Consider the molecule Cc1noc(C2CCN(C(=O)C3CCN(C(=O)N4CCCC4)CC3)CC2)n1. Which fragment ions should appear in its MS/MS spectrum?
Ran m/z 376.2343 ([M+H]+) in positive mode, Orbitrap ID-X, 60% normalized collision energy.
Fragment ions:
Major (above 30% of base peak)	55.0543 [C4H7+],67.0542 [C5H7+],98.0601 [C5H8NO+],168.1133 [C8H14N3O+]
Moderate (5-30%)	82.0651 [C5H8N+],83.0240 [C3H3N2O+],84.0808 [C5H10N+],94.0652 [C6H8N+],95.0492 [C6H7O+],110.0601 [C6H8NO+],112.0757 [C6H10NO+],123.0917 [C7H11N2+],151.0867 [C8H11N2O+],178.1228 [C11H16NO+],194.0926 [C9H12N3O2+],262.1552 [C14H20N3O2+]
